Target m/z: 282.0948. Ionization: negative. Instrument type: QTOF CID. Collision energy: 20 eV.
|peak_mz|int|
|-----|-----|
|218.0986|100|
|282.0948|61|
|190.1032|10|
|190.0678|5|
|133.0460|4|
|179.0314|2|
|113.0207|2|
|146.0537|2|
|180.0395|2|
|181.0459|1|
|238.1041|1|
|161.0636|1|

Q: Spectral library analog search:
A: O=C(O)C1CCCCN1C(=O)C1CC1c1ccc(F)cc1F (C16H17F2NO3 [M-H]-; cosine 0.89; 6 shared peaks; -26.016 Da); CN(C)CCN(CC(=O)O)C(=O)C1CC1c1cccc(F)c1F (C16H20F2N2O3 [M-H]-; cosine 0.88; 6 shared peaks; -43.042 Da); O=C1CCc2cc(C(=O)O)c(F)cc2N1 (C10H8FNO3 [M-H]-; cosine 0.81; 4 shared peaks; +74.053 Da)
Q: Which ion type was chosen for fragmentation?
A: [M-H]-
Q: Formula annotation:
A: C14H15F2NO3
Q: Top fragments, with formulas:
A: 218.0986 C13H13FNO-; 190.1032 C12H13FN-; 190.0678 C11H9FNO-; 133.0460 C9H6F-
Q: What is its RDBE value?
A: 7
Q: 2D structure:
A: c1c(F)ccc(C2CC2C(=O)N(C)C(C)C(=O)O)c1F
Q: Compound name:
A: 2-{1-[2-(2,4-difluorophenyl)cyclopropyl]-N-methylformamido}propanoic acid
